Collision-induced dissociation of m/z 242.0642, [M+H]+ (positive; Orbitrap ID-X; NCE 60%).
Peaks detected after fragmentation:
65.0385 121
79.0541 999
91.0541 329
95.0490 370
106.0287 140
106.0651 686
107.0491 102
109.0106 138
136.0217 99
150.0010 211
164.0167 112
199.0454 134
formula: C14H11NOS
groups: benzene ring
smiles: c1cc(C)ccc1-n1sc2ccccc2c1=O
name: PBIT
